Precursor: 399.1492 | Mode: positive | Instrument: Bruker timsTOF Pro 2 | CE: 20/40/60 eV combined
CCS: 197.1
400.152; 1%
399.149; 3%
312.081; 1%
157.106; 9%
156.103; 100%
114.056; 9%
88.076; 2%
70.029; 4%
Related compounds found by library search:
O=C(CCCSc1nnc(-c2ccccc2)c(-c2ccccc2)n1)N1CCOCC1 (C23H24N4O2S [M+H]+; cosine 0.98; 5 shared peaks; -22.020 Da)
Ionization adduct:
[M+H]+
Candidate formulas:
C22H23ClF4 (-1.3 ppm), C20H22N4O3S (+1.7 ppm), C20H27FO3S2 (+8.4 ppm); 146 CHNOPSFCl formulas within 10 ppm
What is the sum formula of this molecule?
C20H22N4O3S
Note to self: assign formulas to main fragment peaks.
156.103 C8H14NO2+, 114.056 C5H8NO2+, 70.029 C3H4NO+
Chemical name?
4-{[5-(furan-2-yl)-4-phenyl-4H-1,2,4-triazol-3-yl]sulfanyl}-1-(morpholin-4-yl)butan-1-one
Please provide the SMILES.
O=C(CCCSc1nnc(-c2ccco2)n1-c1ccccc1)N1CCOCC1
